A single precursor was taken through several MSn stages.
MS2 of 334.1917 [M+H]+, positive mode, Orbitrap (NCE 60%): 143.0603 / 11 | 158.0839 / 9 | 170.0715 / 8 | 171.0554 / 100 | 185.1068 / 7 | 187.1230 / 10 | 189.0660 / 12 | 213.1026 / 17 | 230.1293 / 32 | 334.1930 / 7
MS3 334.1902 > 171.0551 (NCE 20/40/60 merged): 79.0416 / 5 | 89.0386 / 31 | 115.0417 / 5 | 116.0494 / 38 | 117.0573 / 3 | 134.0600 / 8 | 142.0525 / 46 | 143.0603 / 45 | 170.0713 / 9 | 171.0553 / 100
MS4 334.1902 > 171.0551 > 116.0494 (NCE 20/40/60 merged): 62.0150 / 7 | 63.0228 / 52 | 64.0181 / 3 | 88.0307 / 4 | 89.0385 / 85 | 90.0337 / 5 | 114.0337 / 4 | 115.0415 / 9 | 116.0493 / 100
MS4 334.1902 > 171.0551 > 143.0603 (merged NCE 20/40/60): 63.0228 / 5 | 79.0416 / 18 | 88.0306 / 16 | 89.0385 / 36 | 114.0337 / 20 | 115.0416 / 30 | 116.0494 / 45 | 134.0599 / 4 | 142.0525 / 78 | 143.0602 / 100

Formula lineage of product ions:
C21H24N3O+ -(C11H17N)-> C10H7N2O+ -(C2HNO)-> C8H6N+
C21H24N3O+ -(C11H17N)-> C10H7N2O+ -(CO)-> C9H7N2+
Formula: C21H23N3O
Smiles: CCCn1cc(-c2ccncc2)cc1C(=O)NC(C)c1ccccc1
Name: N-(1-PHENYLETHYL)-1-PROPYL-4-(PYRIDIN-4-YL)-1H-PYRROLE-2-CARBOXAMIDE
